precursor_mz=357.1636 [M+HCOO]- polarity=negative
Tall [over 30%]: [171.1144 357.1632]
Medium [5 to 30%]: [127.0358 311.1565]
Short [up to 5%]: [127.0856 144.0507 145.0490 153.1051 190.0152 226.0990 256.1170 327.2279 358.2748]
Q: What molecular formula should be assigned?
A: C16H22F2N2O2
Q: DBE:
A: 6
Q: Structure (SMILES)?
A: CC1CC(NC(=O)NCCc2ccc(F)c(F)c2)CC(C)O1
Q: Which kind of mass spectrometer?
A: Bruker timsTOF Pro 2
Q: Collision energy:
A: stepped 20/40/60 eV
Q: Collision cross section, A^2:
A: 184.7
